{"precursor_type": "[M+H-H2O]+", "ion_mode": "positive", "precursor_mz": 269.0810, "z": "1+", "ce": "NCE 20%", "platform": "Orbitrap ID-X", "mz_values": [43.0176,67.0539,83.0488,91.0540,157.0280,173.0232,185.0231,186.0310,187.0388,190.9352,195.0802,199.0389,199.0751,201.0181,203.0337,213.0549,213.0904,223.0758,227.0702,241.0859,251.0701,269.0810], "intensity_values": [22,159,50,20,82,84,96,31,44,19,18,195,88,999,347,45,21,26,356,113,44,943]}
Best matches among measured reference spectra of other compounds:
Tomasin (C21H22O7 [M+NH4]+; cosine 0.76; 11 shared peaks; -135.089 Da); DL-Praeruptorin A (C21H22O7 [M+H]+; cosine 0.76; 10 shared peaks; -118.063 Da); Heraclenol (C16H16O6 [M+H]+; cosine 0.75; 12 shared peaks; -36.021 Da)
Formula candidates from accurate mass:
C8H16ClFN4O4 (-0.4 ppm), C16H14O5 (+0.6 ppm), C9H17ClF2N4S (+4.3 ppm); 19 CHNOPSFCl formulas within 5 ppm
Composition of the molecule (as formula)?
C16H14O5
Exercise: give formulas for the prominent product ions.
241.0859 C15H13O3+; 227.0702 C14H11O3+; 203.0337 C11H7O4+; 201.0181 C11H5O4+; 199.0389 C12H7O3+; 185.0231 C11H5O3+; 173.0232 C10H5O3+; 67.0539 C5H7+
Predicted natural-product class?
Shikimates and Phenylpropanoids > Coumarins > Furocoumarins
Anyone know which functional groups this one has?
benzene ring; furan; epoxide
Best-matching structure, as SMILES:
CC1(C)OC1COc1c2occc2cc2ccc(=O)oc12
Best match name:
Heraclenin
